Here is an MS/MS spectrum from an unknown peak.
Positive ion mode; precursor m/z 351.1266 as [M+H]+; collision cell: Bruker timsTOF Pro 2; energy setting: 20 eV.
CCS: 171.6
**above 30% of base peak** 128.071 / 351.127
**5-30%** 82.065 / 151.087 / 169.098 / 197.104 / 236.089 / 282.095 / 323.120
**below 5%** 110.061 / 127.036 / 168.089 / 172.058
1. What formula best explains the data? C16H16F2N4O3
2. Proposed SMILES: O=C(Cc1cc(F)ccc1F)NC1CC(C(=O)O)CC1n1ccnn1
3. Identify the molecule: (3R,4S)-3-[2-(2,5-difluorophenyl)acetamido]-4-(1H-1,2,3-triazol-1-yl)cyclopentane-1-carboxylic acid
